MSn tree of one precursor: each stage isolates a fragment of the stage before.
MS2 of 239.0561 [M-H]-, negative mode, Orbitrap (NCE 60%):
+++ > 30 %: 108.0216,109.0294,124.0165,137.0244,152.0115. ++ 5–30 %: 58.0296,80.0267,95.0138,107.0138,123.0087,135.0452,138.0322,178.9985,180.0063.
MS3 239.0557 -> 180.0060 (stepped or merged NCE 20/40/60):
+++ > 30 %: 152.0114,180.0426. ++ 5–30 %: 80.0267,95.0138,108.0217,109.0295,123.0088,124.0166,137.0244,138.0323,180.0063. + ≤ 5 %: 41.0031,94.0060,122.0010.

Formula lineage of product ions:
C11H11O6- -(C3H7O)-> C8H4O5-
Formula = C11H12O6
Smiles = COc1c(O)cc2c(c1O)C(C(C)O)OC2=O
